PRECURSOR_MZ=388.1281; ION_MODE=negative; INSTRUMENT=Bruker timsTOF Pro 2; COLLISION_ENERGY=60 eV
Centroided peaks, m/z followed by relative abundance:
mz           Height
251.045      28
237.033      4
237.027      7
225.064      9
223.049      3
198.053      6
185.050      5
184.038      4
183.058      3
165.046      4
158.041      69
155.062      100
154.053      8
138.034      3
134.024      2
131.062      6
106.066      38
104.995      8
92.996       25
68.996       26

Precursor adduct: [M-H]-. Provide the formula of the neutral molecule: C20H18F3N3O2. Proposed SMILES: CCOc1ccc(NC(=O)c2cnn(-c3ccccc3C)c2C(F)(F)F)cc1.
